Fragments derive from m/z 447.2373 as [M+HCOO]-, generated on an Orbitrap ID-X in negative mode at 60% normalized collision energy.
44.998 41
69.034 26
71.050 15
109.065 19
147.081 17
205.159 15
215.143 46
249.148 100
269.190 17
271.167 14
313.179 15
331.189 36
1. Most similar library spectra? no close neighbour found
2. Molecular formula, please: C24H34O5
3. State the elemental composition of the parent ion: C25H35O7-
4. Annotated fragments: 331.189 C20H27O4-; 269.190 C19H25O-; 249.148 C15H21O3-; 215.143 C15H19O-; 147.081 C10H11O-; 109.065 C7H9O-; 69.034 C4H5O-; 44.998 CHO2-
5. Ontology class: Bile acids, alcohols and derivatives
6. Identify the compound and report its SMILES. CC(CCC(=O)O)C1CCC2C3C(=O)CC4CC(=O)CCC4(C)C3CC(=O)C12C
7. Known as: dehydrocholic acid
